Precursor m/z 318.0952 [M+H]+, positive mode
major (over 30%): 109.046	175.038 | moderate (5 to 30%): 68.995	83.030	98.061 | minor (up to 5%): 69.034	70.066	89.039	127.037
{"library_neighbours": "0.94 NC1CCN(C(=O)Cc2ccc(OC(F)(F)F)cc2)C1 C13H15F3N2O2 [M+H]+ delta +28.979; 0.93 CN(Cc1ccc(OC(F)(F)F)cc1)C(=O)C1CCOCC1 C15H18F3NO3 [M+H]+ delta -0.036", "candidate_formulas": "C12H17ClFN5S (+0.6 ppm), C14H14F3NO4 (+1.4 ppm), C15H10F3N5 (-2.9 ppm), C15H15F4NS (+5.6 ppm), C17H19NOS2 (-9.1 ppm); 60 CHNOPSFCl formulas within 10 ppm", "formula": "C14H14F3NO4", "precursor_ion": "C14H15F3NO4+", "fragments": "98.061 C5H8NO+; 70.066 C4H8N+; 68.995 CF3+", "diagnostic_ions": "70.066 = pyrrolinium (proline/pyrrolidine immonium)", "smiles": "O=C(O)C1CCN(C(=O)Cc2ccc(OC(F)(F)F)cc2)C1", "instrument": "Bruker timsTOF Pro 2", "collision_energy": "60 eV", "ccs": "169.4"}
